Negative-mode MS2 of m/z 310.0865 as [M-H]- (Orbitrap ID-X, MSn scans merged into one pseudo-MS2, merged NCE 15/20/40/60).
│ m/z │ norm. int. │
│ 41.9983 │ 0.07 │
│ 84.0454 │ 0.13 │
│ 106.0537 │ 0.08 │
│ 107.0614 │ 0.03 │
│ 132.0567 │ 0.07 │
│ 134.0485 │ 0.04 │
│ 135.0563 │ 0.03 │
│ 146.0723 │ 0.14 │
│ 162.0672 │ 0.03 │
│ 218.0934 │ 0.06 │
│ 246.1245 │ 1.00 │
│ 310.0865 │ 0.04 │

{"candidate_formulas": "C16H14ClN5 (0.0 ppm), C13H17N3O4S (-0.6 ppm), C8H18ClN7O2S (+2.1 ppm), C13H23ClFNS2 (-2.2 ppm), C10H18FN3O5S (-4.3 ppm); 22 CHNOPSFCl formulas within 5 ppm", "formula": "C13H17N3O4S", "fragments": "134.0485 C7H6N2O-, 107.0614 C6H7N2-, 106.0537 C6H6N2-, 84.0454 C4H6NO-, 41.9983 CNO-", "diagnostic_ions": "41.9983 = cyanate", "smiles": "O=S(=O)(NC)c1ccc(C(=O)N2CCOCC23CC3)cn1"}
